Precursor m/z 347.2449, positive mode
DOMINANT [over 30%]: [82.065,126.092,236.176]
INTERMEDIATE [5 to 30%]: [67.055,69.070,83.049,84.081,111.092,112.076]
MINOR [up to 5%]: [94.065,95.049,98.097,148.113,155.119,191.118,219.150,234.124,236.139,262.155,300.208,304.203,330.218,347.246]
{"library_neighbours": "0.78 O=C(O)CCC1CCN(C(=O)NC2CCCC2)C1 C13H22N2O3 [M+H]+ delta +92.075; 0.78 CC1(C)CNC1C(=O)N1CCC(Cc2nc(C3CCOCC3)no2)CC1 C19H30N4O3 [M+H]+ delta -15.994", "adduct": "[M+H]+", "formula": "C19H30N4O2", "fragments": "236.176 C13H22N3O+; 126.092 C7H12NO+; 112.076 C6H10NO+; 111.092 C6H11N2+; 84.081 C5H10N+; 83.049 C5H7O+; 82.065 C5H8N+; 69.070 C5H9+", "smiles": "NC1CCCC1C(=O)N1CCC(Cc2nc(C3CCCC3)no2)CC1", "instrument": "Bruker timsTOF Pro 2", "collision_energy": "40 eV", "ccs": "184.4"}
